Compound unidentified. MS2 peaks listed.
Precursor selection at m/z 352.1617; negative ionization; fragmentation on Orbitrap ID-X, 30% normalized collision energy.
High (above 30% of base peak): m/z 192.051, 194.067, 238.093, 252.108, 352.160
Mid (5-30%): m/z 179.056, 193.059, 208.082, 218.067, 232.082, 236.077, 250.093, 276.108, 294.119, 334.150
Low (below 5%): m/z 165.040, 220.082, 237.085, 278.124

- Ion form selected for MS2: [M-H]-
- Composition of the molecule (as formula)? C15H23N5O5
- Which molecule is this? 7-(3-(allyloxy)-2-hydroxypropyl)-8-((2-hydroxypropyl)amino)-3-methyl-1H-purine-2,6(3H,7H)-dione
- SMILES: O(CC=C)CC(O)Cn1c(NCC(C)O)nc2c1c(=O)[nH]c(=O)n2C
